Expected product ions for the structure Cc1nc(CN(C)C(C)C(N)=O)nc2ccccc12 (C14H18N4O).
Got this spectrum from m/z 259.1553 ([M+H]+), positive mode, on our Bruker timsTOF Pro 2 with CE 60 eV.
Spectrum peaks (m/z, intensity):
dominant (> 30 %): 89.039 / 116.050
intermediate (5–30 %): 77.038 / 103.054 / 128.050 / 130.065 / 143.061 / 145.076 / 157.077 / 158.084 / 171.092 / 172.089
minor (≤ 5 %): 90.033 / 91.055 / 101.038 / 118.065 / 168.068 / 181.078 / 182.084 / 183.091
